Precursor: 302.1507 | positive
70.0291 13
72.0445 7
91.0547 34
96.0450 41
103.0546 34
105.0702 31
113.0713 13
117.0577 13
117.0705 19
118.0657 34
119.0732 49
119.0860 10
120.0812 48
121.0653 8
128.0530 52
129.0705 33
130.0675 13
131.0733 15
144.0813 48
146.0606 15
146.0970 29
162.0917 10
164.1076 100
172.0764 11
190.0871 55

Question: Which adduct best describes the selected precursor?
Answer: [M+H]+
Question: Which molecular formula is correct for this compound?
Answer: C16H19N3O3
Question: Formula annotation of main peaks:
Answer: 190.0871 C11H12NO2+; 164.1076 C10H14NO+; 119.0732 C8H9N+
Question: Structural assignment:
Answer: Cc1conc1CNC(=O)N1CCOC(c2ccccc2)C1
Question: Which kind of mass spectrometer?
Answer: Bruker timsTOF Pro 2
Question: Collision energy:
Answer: 40 eV
Question: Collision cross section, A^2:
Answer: 172.9
